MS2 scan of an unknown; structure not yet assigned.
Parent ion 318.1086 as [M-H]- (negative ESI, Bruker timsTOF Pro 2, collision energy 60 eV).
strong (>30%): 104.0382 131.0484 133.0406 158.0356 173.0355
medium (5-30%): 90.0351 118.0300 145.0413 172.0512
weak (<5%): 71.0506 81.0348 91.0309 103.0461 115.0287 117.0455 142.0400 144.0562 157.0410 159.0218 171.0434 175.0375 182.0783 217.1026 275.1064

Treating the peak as [M-H]- leaves a neutral of 318.1086 + 1.0073 = 319.1159 Da.
Formula: C15H17N3O5, -3.0 ppm, RDBE 9 (one of 48 candidates at 10 ppm).
Observed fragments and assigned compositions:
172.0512 C9H6N3O-, loss of C6H10O4
158.0356 C8H4N3O-, loss of C7H12O4
145.0413 C8H5N2O-, loss of C7H11NO4
142.0400 C8H4N3-, loss of C7H12O5
133.0406 C7H5N2O-, loss of C8H11NO4
118.0300 C7H4NO-, loss of C8H12N2O4
90.0351 C6H4N-, loss of C9H12N2O5
Likely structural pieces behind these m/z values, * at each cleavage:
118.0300 *C(=O)Nc1cccc(*)c1
90.0351 *Nc1cccc(*)c1
The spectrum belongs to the C15H17N3O5 compound O=C(COCC1CCCO1)Nc1cccc(-c2noc(=O)[nH]2)c1.
